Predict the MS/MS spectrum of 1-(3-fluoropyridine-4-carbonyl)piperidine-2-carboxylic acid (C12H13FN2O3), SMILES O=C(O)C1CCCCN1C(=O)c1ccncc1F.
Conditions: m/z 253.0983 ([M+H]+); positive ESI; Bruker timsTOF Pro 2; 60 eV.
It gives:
-----
131.061 = 0.061
126.036 = 0.034
98.041 = 1.000
97.033 = 0.170
96.026 = 0.049
84.082 = 0.252
78.035 = 0.097
71.030 = 0.032
-----
CCS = 158.5
